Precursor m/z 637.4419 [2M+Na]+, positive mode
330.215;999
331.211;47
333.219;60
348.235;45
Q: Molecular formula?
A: C17H29N3O2
Q: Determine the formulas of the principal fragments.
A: 330.215 C17H29N3NaO2+
Q: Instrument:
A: Bruker timsTOF Pro 2
Q: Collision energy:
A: stepped 20/40/60 eV
Q: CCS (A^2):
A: 246.1
